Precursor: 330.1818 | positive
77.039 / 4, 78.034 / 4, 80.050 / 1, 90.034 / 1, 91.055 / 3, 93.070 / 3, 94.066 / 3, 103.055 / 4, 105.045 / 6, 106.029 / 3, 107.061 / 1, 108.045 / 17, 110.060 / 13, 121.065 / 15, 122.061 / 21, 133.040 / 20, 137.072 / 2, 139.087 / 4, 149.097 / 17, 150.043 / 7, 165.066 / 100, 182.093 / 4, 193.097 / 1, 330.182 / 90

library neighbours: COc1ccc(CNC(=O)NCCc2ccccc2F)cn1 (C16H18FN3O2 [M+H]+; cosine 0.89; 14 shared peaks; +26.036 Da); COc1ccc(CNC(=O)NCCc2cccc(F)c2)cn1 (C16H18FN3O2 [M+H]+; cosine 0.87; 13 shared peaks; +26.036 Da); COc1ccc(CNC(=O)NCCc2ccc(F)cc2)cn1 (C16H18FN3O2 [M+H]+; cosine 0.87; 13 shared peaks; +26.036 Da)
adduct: [M+H]+
formula: C18H23N3O3
smiles: CCOc1cccc(C(C)NC(=O)NCc2ccc(OC)nc2)c1
name: 3-[1-(3-ethoxyphenyl)ethyl]-1-[(6-methoxypyridin-3-yl)methyl]urea
instrument: Bruker timsTOF Pro 2
collision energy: stepped 20/40/60 eV
ccs: 173.7
